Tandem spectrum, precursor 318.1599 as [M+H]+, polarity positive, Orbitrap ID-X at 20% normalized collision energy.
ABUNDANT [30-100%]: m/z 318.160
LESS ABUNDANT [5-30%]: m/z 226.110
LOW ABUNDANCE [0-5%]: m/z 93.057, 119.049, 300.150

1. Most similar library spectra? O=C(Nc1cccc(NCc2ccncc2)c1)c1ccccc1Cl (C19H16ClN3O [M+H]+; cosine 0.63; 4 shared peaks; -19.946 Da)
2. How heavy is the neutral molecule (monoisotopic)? 317.1528
3. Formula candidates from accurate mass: C20H19N3O (-0.6 ppm), C15H19F4N3 (+3.5 ppm), C8H22F2N7O2P (-4.5 ppm); 15 CHNOPSFCl formulas within 5 ppm
4. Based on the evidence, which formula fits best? C20H19N3O
5. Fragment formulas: 300.150 C20H18N3+; 226.110 C14H14N2O+; 119.049 C8H7O+
6. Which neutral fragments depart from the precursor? H2O (water) to 300.150
7. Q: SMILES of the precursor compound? c1(NC(=O)c2cccc(C)c2)ccc(NCc2cccnc2)cc1
